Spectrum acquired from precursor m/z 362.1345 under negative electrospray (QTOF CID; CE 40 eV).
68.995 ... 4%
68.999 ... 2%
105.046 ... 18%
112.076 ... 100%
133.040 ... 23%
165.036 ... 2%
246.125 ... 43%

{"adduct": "[M+HCOO]-", "formula": "C14H18F3N3O2", "smiles": "O=C(NCc1cccnc1)N1CCC(C(O)C(F)(F)F)CC1"}
